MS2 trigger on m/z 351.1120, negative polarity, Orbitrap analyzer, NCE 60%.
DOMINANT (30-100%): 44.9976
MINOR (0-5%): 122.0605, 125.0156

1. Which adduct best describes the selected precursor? [M+HCOO]-
2. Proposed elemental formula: C16H19ClN2O2
3. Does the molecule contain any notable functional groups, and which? amide, alcohol, benzene ring, aryl chloride
4. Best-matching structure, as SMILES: Cn1cccc1C(O)CCNC(=O)Cc1ccccc1Cl
